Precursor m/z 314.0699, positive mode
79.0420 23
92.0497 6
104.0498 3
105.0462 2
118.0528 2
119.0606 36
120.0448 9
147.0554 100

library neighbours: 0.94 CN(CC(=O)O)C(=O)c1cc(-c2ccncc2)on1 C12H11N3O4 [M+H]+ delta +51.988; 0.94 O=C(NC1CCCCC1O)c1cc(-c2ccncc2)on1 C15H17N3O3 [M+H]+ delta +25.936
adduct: [M+H]+
neutral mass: 313.0618
candidate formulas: C16H12ClN3O2 (+2.6 ppm), C10H14ClF2N3O4 (-4.7 ppm), C10H19NO6S2 (-8.8 ppm); 63 CHNOPSFCl formulas within 10 ppm
formula: C16H12ClN3O2
precursor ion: C16H13ClN3O2+
fragments: 147.0554 C8H7N2O+, 120.0448 C7H6NO+, 119.0606 C7H7N2+, 92.0497 C6H6N+, 79.0420 C5H5N+
smiles: Cc1ccc(Cl)cc1NC(=O)c1cc(-c2ccncc2)on1
instrument: Bruker timsTOF Pro 2
collision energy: 40 eV
ccs: 187.2
